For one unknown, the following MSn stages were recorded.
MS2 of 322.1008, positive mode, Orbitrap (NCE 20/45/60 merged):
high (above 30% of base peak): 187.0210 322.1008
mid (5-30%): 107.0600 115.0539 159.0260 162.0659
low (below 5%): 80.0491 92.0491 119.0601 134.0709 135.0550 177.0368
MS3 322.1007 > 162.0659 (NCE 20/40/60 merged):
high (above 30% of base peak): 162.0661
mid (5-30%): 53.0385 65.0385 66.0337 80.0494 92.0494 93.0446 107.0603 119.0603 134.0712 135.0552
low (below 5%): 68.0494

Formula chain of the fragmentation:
C18H16N3OS+ -(C10H8S)-> C8H8N3O+
ADDUCT	[M+H]+
FORMULA	C18H15N3OS
SMILES	O=C(c1ccc(-c2ccsc2)cc1)N1CCc2ncncc2C1
